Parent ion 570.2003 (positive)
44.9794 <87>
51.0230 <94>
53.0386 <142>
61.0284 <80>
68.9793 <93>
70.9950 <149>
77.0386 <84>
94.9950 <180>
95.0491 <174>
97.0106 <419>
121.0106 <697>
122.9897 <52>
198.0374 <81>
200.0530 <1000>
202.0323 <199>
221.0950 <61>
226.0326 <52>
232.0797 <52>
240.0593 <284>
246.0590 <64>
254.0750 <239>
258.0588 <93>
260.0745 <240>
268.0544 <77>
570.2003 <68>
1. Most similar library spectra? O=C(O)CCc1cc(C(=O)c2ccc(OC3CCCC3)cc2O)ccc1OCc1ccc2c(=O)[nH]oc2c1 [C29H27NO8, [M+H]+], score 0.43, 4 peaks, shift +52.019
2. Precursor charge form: [M+H]+
3. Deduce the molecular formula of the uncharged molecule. C31H31N5O2S2
4. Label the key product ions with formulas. 260.0745 C14H14NO2S+; 240.0593 C13H10N3S+; 200.0530 C12H10NS+
5. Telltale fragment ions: 77.0386 = phenyl
6. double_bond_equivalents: 19
7. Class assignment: Benzenoids > Benzene and substituted derivatives > Anilides
8. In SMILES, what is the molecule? COCCCc1sc(-c2ccccc2)nc1C(=O)Nc1ccccc1-c1nc2cc(CN3CCCC3)cnc2s1
9. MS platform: Orbitrap ID-X, MSn scans merged into one pseudo-MS2
10. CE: stepped or merged NCE 20/30/40/60
